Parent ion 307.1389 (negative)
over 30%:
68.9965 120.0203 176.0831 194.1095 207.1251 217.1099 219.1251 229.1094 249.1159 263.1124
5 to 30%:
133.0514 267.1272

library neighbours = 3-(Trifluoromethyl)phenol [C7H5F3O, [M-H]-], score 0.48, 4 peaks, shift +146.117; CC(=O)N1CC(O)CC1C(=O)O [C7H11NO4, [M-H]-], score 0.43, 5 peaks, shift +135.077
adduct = [M-H]-
formula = C12H19F3N4O2
name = 5-amino-1-(2-hydroxyethyl)-N-(1,1,1-trifluoro-3,3-dimethylbutan-2-yl)-1H-pyrazole-4-carboxamide
smiles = CC(C)(C)C(NC(=O)c1cnn(CCO)c1N)C(F)(F)F
instrument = Bruker timsTOF Pro 2
collision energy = 40 eV
ccs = 167.2
